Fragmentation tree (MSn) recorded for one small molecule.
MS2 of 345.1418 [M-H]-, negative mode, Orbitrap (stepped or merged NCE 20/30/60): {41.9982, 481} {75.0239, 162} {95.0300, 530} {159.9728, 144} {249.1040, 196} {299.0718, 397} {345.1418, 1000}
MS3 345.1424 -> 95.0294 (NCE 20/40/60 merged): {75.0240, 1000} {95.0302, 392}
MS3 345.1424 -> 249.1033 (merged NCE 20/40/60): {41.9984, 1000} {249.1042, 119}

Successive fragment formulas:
C19H19F2N2O2- -(C13H15FN2O2)-> C6H4F-
- Formula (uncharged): C19H20F2N2O2
- Which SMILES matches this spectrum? CC(C)(CNC(=O)c1ccccc1F)CNC(=O)c1ccccc1F
